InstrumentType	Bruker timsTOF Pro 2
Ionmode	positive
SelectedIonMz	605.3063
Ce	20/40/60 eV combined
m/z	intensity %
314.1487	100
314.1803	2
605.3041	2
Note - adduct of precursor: [2M+Na]+
Formula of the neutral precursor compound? C15H21N3O3
Double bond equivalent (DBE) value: 7
